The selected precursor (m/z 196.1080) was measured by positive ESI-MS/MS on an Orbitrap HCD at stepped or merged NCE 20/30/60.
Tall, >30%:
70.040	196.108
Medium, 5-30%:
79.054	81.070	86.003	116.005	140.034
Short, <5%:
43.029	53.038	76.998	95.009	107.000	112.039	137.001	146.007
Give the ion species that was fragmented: [M+H]+. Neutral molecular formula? C9H13N3O2. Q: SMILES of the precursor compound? O=C(O)C1CCCCC1n1cncn1.
